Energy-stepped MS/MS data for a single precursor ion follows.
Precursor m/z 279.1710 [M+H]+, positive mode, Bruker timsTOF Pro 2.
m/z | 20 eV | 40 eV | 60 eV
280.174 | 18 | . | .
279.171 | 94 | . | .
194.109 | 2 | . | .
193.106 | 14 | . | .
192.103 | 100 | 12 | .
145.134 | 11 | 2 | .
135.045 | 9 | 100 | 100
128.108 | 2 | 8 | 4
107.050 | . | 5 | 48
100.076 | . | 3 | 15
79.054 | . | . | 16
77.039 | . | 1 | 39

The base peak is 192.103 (C11H14NO2+) when the collision energy is low and 135.045 (C8H7O2+) when it is high.
{"fragments": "192.103 C11H14NO2+, 145.134 C7H17N2O+, 135.045 C8H7O2+, 107.050 C7H7O+, 100.076 C5H10NO+, 79.054 C6H7+, 77.039 C6H5+", "formula": "C15H22N2O3", "smiles": "Cc1ccc(O)c(C(=O)NCCCN2CCOCC2)c1"}
